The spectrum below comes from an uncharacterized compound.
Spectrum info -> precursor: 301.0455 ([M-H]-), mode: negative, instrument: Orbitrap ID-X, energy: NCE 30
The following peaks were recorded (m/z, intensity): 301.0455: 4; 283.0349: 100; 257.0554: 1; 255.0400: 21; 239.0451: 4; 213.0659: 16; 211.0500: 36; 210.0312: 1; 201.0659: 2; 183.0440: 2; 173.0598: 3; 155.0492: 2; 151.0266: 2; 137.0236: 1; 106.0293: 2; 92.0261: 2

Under [M-H]-, neutral M equals 301.0455 + 1.0073 = 302.0528 Da.
Candidates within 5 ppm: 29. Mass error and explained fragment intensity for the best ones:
C9H11ClN6O4 -0.8 ppm, 97%
C10H14F3O5P -1.1 ppm, 94%
C14H10N2O6 -3.7 ppm, 100%
Formula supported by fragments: C14H10N2O6, -3.7 ppm, RDBE 11.
Peak-by-peak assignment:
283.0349 C14H7N2O5-, loss of water (H2O)
255.0400 C13H7N2O4-, loss of formic acid (or H2O + CO) (CH2O2)
239.0451 C13H7N2O3-, loss of CH2O3
213.0659 C12H9N2O2-, loss of C2O4
211.0500 C12H7N2O2-, loss of C2H2O4
What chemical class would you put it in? Organoheterocyclic compounds / Azobenzenes
Best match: Olsalazine (C14H10N2O6), SMILES O=C(O)c1cc(N=Nc2ccc(O)c(C(=O)O)c2)ccc1O
